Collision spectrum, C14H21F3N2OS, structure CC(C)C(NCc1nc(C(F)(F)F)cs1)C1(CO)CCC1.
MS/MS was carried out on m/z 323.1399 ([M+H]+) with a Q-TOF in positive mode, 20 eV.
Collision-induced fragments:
**over 30%** 123.117 [C9H15+], 183.020 [C5H6F3N2S+], 323.141 [C14H22F3N2OS+]
**5 to 30%** 81.071 [C6H9+], 165.994 [C5H3F3NS+], 170.155 [C10H20NO+]
**up to 5%** 67.055 [C5H7+], 95.086 [C7H11+], 153.994 [C4H3F3NS+]
